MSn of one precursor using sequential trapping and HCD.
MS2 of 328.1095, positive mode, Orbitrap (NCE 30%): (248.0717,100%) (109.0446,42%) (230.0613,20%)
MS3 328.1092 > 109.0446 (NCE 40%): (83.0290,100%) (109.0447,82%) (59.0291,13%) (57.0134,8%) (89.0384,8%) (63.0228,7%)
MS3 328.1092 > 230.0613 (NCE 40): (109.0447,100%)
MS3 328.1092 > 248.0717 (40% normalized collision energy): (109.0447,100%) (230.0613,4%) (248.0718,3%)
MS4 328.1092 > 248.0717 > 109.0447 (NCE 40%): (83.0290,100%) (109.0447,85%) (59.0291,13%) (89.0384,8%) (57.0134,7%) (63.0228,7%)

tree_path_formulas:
C17H15FN3O3+ -(C10H9N3O3)-> C7H6F+
C17H15FN3O3+ -(C4H6N2O)-> C13H9FNO2+
{"adduct": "[M+H]+", "formula": "C17H14FN3O3", "smiles": "Cc1cc(NC(=O)c2cccn(Cc3ccccc3F)c2=O)no1"}
